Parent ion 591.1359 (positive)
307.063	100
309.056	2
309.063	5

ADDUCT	[2M+Na]+
NEUTRAL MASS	284.0732
FORMULA	C14H12N4OS
INSTRUMENT	Bruker timsTOF Pro 2
COLLISION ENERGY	20 eV
CCS	227.7
